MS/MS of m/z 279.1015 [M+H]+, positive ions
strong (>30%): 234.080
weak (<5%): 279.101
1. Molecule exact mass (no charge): 278.0934
2. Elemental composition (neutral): C13H15ClN4O
3. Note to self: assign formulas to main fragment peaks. 234.080 C12H13ClN3+
4. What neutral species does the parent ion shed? CH3NO (formamide (or NH3 + CO)) to 234.080
5. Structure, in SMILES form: c1c(NC(C)C(N)=O)nn(-c2cccc(Cl)c2)c1C
6. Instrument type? Bruker timsTOF Pro 2
7. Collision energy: 20 eV
8. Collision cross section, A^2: 164.6
